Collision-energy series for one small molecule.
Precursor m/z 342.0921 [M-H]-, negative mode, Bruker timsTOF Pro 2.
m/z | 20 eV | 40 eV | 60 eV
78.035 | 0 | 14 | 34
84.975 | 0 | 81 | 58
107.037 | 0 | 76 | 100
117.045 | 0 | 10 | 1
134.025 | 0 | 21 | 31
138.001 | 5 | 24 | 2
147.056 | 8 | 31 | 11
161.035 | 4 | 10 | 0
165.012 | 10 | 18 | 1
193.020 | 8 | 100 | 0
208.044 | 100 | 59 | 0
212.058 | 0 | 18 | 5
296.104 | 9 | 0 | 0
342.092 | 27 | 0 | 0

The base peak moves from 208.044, C10H10NO2S-, at the lowest energy to 107.037, C6H5NO-, at the highest.
- Which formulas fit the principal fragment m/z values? 212.058 C12H8N2O2-; 208.044 C10H10NO2S-; 193.020 C9H7NO2S-; 165.012 C7H5N2OS-; 161.035 C8H5N2O2-; 147.056 C8H7N2O-; 134.025 C7H4NO2-; 117.045 C7H5N2-
- Which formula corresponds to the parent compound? C17H17N3O3S
- Proposed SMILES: COc1ccc(NC(=O)C2CSCN2C(=O)c2ccncc2)cc1
